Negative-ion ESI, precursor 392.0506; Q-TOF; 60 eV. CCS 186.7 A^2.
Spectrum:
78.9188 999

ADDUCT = [M-H]-
FORMULA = C18H20BrNO4
SMILES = Brc1cccc2c1CC1C(C(=O)N(CC(=O)O)C3CCOCC3)C21
